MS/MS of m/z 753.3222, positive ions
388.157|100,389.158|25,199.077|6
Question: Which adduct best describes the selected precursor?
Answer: [2M+Na]+
Question: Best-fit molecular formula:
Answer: C17H21F2N5O2
Question: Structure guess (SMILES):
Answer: CN(Cc1ncnn1CC(F)F)C(=O)NC1CCCOc2ccccc21
Question: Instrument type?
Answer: Bruker timsTOF Pro 2
Question: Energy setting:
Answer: 60 eV
Question: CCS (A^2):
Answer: 260.0
